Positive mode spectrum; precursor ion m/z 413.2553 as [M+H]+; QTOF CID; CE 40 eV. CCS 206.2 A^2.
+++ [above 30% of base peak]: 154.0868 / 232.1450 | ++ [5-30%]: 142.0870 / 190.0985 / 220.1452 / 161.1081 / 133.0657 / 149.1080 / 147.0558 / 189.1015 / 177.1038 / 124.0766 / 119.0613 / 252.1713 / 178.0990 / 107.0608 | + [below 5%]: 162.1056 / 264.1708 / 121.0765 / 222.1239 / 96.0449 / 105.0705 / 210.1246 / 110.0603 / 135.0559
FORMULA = C23H32N4O3
SMILES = COCCN1C(=O)CC(CNC(=O)c2cc(C)cc(C)c2)C1c1cnn(C(C)C)c1
